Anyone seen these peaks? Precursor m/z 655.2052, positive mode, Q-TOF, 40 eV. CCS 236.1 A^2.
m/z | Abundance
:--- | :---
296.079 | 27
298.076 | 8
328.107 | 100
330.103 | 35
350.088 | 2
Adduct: [2M+H]+
Formula: C14H18ClN3O4
Smiles: COCCN1C(=O)NC2CN(C(=O)c3ccoc3Cl)CCC21
